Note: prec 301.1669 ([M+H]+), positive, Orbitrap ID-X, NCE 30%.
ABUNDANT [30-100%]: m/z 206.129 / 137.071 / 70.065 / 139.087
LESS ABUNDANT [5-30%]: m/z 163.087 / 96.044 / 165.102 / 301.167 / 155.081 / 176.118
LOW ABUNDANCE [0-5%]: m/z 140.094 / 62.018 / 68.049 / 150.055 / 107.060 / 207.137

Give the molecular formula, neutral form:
C16H20N4O2
Connectivity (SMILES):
c1cncc(OC2CCN(Cc3n[nH]c4c3COCC4)C2)c1
